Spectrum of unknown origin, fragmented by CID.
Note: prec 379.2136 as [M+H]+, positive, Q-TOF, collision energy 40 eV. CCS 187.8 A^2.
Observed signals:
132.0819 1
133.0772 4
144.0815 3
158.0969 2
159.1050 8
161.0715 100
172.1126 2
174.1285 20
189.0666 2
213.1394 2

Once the [M+H]+ adduct is accounted for, M = 379.2136 - 1.0073 = 378.2063 Da.
Formula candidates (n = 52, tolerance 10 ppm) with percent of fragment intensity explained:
C19H27FN4O3 -1.0 ppm, 100%
C22H26N4O2 +2.0 ppm, 100%
C20H31N2O3P -2.4 ppm, 100%
C21H31ClN2O2 -2.9 ppm, 100%
C19H30N4O2S -6.9 ppm, 100%
Tie-break: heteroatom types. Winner C22H26N4O2 (+2.0 ppm, RDBE 12); runner-up C19H27FN4O3 needs more element kinds.
Sub-formulas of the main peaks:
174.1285 C12H16N+, loss of C10H11N3O2
161.0715 C9H9N2O+, loss of C13H18N2O
159.1050 C11H13N+, loss of C11H14N3O2
133.0772 C8H9N2+, loss of C14H18N2O2
So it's CN(C)c1cccc(C2CCCN2C(=O)Cn2c(=O)n(C)c3ccccc32)c1, which fits C22H26N4O2.
